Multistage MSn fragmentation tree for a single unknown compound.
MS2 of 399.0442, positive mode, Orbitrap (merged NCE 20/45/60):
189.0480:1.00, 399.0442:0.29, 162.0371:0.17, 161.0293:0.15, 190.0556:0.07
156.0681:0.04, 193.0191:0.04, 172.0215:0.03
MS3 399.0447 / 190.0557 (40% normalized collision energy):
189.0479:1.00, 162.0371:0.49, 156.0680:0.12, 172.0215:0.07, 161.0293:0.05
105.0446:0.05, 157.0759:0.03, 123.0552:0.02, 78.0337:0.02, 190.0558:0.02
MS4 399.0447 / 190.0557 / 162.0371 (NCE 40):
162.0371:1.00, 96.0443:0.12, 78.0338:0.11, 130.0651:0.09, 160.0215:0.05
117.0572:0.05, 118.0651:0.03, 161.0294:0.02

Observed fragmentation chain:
C17H14F3N2O2S2+, minus C7H4F3O2S gives C10H10N2S+, minus CH2N gives C9H8NS+
Q: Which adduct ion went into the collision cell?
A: [M+H]+
Q: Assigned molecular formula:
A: C17H13F3N2O2S2
Q: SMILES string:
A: O=S(=O)(NCc1ccnc(-c2ccsc2)c1)c1ccccc1C(F)(F)F
